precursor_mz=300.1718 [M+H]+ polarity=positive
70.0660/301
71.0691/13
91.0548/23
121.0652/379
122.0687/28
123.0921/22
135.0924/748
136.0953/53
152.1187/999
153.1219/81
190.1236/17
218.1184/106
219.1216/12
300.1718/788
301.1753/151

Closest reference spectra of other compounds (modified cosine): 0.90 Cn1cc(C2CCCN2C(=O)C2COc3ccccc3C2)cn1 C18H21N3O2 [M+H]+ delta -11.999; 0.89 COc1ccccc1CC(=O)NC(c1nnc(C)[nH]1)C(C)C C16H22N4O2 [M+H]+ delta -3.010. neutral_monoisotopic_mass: 299.1634. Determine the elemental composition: C17H21N3O2. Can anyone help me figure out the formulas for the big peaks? 152.1187 C8H14N3+; 135.0924 C8H11N2+; 121.0652 C8H9O+. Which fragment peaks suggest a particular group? 91.0548 = benzyl/tropylium; 70.0660 = pyrrolinium (proline/pyrrolidine immonium). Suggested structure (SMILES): c1cccc(CC(=O)N2CCCC2c2cnn(C)c2)c1OC. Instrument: Bruker timsTOF Pro 2. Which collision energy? 20 eV. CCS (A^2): 167.0.
